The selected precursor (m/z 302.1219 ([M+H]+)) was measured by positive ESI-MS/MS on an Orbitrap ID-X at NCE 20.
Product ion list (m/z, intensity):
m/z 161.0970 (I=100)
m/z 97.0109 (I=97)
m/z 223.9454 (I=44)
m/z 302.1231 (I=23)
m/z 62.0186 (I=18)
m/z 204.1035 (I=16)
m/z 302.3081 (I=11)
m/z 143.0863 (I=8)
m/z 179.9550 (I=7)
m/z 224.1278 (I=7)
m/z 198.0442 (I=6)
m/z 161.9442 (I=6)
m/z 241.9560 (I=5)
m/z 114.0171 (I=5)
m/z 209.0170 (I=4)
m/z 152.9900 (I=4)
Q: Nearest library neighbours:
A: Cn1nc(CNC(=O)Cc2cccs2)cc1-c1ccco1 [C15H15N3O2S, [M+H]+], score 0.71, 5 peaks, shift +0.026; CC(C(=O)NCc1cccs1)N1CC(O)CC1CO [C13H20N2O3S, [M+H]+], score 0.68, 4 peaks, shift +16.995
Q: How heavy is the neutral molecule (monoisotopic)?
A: 301.1136
Q: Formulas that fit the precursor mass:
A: C10H19N7S2 (+1.0 ppm), C8H20ClN5O5 (-2.2 ppm), C17H19NO2S (+3.2 ppm), C9H15N7O5 (+3.8 ppm), C7H17F2N7O2S (+4.6 ppm); 16 CHNOPSFCl formulas within 5 ppm
Q: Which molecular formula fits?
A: C17H19NO2S
Q: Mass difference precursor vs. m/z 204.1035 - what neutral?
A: C5H6S
Q: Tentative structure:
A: C1CC(C(=O)NCc2ccsc2)(c2ccccc2)CCO1
